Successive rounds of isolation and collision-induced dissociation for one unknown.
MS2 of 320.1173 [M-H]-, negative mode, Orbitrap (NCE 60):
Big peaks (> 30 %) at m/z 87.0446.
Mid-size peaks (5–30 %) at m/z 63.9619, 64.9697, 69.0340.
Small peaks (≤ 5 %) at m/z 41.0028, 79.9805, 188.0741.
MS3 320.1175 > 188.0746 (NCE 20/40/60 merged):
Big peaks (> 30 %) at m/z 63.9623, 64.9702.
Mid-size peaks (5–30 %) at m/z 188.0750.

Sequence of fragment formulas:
C13H22NO6S- -(C5H8O4)-> C8H14NO2S-
Question: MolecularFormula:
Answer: C13H23NO6S
Question: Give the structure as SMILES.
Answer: CC(C)(C(=O)O)C1(O)CCN(S(=O)(=O)C2CCOC2)CC1
